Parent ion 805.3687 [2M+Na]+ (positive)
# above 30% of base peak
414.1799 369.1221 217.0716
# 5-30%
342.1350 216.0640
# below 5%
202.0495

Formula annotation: C23H25N3O3. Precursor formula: C46H50N6NaO6+. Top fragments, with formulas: 414.1799 C23H25N3NaO3+; 369.1221 C21H18N2NaO3+; 216.0640 C10H11NNaO3+. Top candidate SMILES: COc1cccc(C(=O)N(C)C)c1OCc1nn(-c2ccccc2)c2c1CCC2. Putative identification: 3-methoxy-N,N-dimethyl-2-({1-phenyl-1H,4H,5H,6H-cyclopenta[c]pyrazol-3-yl}methoxy)benzamide. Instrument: Bruker timsTOF Pro 2. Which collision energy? 60 eV. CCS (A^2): 267.7.
